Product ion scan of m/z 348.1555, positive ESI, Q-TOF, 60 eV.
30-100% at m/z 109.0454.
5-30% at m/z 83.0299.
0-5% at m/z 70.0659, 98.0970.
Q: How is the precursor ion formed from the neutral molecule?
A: [M+H]+
Q: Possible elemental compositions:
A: C10H18F5N7O (-3.1 ppm), C18H22FN3OS (+4.2 ppm), C20H20F3NO (-4.2 ppm), C20H23ClFNO (+8.7 ppm); 61 CHNOPSFCl formulas within 10 ppm
Q: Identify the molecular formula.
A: C18H22FN3OS
Q: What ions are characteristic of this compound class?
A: 109.0454 = fluorobenzyl
Q: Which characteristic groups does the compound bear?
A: tertiary amine, benzene ring, piperidine, aryl fluoride
Q: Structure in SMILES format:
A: Fc1ccccc1COC1CCN(Cc2nnc(C3CC3)s2)CC1
